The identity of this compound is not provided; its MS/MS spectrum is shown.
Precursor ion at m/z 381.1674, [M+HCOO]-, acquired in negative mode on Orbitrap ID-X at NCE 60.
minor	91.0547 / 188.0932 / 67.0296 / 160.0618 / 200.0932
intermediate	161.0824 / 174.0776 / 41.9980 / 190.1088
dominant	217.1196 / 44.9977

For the [M+HCOO]- case the neutral comes to 381.1674 - 44.9982 = 336.1692 Da.
Searched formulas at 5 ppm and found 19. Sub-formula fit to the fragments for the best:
C14H25FN2O6 -1.4 ppm, 33%
C13H20F4N6 +1.9 ppm, 44%
C18H20N6O -2.0 ppm, 100%
C20H23F3O -2.7 ppm, 74%
C12H25ClF4N4 -3.5 ppm, 34%
m/z 161.0824 -> C8H9N4- (from C18H20N6O); no match within C20H23F3O.
The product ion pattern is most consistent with C18H20N6O (mass error -2.0 ppm, RDBE 12).
Here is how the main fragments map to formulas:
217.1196 C10H13N6-, loss of C9H8O3
190.1088 C9H12N5-, loss of C10H9NO3
174.0776 C8H8N5-, loss of C11H13NO3
161.0824 C8H9N4-, loss of C11H12N2O3
91.0547 C7H7-, loss of C12H14N6O3
41.9980 CNO-, loss of C18H21N5O2; cyanate
The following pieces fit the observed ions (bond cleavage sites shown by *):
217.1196 *NCCNc1cc(-n2cccn2)nc(C)n1
190.1088 *CNc1cc(-n2cccn2)nc(C)n1
174.0776 *Nc1cc(-n2cccn2)nc(C)n1
161.0824 *c1cc(-n2cccn2)nc(C)n1
Verdict: c1(CC(=O)NCCNc2cc(-n3cccn3)nc(C)n2)ccccc1 (formula C18H20N6O).
